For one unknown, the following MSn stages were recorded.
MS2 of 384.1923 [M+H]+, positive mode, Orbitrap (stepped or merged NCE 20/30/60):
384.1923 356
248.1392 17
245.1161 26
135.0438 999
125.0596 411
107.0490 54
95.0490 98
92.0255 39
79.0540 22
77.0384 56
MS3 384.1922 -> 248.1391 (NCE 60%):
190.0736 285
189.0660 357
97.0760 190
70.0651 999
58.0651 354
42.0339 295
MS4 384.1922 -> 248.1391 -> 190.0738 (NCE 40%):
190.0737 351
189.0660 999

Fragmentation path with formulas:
C21H26N3O4+ -(C8H8O2)-> C13H18N3O2+ -(C3H8N)-> C10H10N2O2+
Q: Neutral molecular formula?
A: C21H25N3O4
Q: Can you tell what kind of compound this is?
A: Anilides
Q: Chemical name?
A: Methyl 3-)(3-methoxybenzoyl)amino(-4-(4-methylpiperazin-1-yl)benzoate
Q: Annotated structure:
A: COC(=O)c1ccc(N2CCN(C)CC2)c(NC(=O)c2cccc(OC)c2)c1
